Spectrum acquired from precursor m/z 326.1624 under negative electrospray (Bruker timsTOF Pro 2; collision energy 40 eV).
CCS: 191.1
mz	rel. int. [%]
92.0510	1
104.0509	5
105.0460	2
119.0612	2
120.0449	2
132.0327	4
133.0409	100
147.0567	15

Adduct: [M-H]-
Formula: C17H21N5O2
Groups: amide, nitrile, pyridine, pyrazole
Smiles: C(C)(C)(C)c1cc(NC(=O)Cn2ccc(C)c(C#N)c2=O)n(C)n1
Name: N-(3-tert-butyl-1-methyl-1H-pyrazol-5-yl)-2-(3-cyano-4-methyl-2-oxo-1,2-dihydropyridin-1-yl)acetamide
